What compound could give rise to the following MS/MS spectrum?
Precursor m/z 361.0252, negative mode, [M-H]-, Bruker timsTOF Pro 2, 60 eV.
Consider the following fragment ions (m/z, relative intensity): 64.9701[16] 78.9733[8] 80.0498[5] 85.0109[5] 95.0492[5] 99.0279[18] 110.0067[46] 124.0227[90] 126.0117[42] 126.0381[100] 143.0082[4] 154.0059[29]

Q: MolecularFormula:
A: C14H16ClFN2O2S2
Q: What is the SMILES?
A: CCc1cnc(CCNS(=O)(=O)Cc2cc(Cl)ccc2F)s1
